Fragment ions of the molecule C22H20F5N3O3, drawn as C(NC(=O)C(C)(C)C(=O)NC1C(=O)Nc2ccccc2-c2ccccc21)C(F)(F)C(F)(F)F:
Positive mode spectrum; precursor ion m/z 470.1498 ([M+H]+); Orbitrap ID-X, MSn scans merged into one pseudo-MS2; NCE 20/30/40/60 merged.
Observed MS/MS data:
151.0541 4 C12H7+
152.0619 37
153.0697 11 C12H9+
169.0648 4
180.0809 100 C13H10N+
190.0651 12 C14H8N+
207.0918 5 C14H11N2+
208.0759 7 C14H10NO+
218.0601 6 C15H8NO+
225.1026 7 C14H13N2O+
251.0817 6 C15H11N2O2+
321.1236 4 C19H17N2O3+
